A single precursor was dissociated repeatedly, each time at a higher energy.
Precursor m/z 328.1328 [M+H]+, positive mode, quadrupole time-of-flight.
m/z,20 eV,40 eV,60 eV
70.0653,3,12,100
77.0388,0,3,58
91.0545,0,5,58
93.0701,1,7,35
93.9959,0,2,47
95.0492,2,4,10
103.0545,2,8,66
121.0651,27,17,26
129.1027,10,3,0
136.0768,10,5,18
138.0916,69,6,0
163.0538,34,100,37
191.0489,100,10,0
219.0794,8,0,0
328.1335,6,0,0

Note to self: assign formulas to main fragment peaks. 163.0538 C5H11N2O2S+, 138.0916 C8H12NO+, 136.0768 C8H10NO+, 121.0651 C8H9O+, 103.0545 C8H7+, 95.0492 C6H7O+, 93.9959 CH4NO2S+, 93.0701 C7H9+. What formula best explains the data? C14H21N3O4S. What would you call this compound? 1-{[2-(furan-2-yl)pyrrolidin-1-yl]sulfonyl}-N-methylpyrrolidine-2-carboxamide. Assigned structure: CNC(=O)C1CCCN1S(=O)(=O)N1CCCC1c1ccco1.
